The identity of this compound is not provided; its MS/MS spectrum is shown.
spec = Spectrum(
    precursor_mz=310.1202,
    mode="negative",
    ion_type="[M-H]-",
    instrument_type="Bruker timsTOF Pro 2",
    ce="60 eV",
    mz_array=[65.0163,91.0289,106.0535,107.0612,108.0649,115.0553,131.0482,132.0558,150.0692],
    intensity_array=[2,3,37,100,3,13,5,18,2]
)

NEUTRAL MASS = 311.1270
PRECURSOR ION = C17H16N3O3-
FRAGMENTS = 132.0558 C7H6N3-, 115.0553 C9H7-, 107.0612 C6H7N2-, 106.0535 C6H6N2-
FORMULA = C17H17N3O3
RDBE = 11
GROUPS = carboxylic acid, amide, benzene ring, imidazole
SMILES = O=C(NC1CC(C(=O)O)c2ccccc21)c1c[nH]c(C2CC2)n1
